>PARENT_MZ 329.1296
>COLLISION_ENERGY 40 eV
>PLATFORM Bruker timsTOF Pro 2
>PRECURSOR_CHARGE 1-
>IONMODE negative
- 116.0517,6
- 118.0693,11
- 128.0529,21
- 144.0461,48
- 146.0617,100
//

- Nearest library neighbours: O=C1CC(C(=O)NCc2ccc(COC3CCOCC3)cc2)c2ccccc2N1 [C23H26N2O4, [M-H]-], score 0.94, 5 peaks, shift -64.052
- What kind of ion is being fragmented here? [M-H]-
- Computed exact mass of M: 330.1368
- Candidate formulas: C21H18N2O2 (+0.1 ppm), C8H17F3N8O3 (-2.1 ppm), C16H18F4N2O (+4.1 ppm), C10H21ClF2N6O2 (-4.2 ppm), C11H25ClFN4O2P (-5.7 ppm); 58 CHNOPSFCl formulas within 10 ppm
- Formula: C21H18N2O2
- What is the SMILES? O=C1CC(C(=O)NCc2ccc3ccccc3c2)c2ccccc2N1
